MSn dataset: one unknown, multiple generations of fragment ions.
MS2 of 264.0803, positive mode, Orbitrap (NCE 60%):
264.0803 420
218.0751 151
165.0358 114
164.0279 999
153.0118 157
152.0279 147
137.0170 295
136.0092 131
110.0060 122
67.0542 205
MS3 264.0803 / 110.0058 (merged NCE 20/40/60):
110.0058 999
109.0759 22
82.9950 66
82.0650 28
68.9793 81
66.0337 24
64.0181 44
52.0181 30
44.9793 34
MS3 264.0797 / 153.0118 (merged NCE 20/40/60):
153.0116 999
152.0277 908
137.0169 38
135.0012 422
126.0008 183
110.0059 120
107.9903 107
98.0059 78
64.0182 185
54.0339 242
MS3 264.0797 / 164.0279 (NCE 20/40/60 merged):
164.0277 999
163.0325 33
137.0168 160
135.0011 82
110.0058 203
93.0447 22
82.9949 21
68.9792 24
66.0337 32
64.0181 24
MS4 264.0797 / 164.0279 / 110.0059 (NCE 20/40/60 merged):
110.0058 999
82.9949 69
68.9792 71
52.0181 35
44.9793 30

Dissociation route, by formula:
C12H14N3O2S+, minus C5H8O2 gives C7H6N3S+, minus C2H2N2 gives C5H4NS+
PRECURSOR_TYPE: [M+H]+
Which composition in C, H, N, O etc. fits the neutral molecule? C12H13N3O2S
Which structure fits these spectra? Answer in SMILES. OC(=O)C1CCCN(c2ncnc3sccc23)C1
